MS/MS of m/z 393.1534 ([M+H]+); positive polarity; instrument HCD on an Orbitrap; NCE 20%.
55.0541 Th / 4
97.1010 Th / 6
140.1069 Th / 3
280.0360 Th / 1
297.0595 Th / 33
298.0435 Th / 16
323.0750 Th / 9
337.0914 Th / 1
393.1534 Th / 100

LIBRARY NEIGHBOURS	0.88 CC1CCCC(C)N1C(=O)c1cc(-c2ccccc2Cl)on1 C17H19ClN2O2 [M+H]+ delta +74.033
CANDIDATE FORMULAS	C19H19F3N4O2 (+0.3 ppm), C14H25FN6O2S2 (-0.8 ppm), C14H31ClFN2O3PS (-1.1 ppm), C19H27F3OS2 (+1.5 ppm), C11H23F3N6O4S (+1.9 ppm); 71 CHNOPSFCl formulas within 5 ppm
FORMULA	C19H19F3N4O2
FRAGMENTS	323.0750 C14H10F3N4O2+, 298.0435 C15H6F2N3O2+, 297.0595 C12H8F3N4O2+
SMILES	CC1CCCC(C)N1C(=O)c1cc2nc(-c3ccco3)cc(C(F)(F)F)n2n1
NAME	(2,6-dimethylpiperidin-1-yl)[5-(furan-2-yl)-7-(trifluoromethyl)pyrazolo[1,5-a]pyrimidin-2-yl]methanone
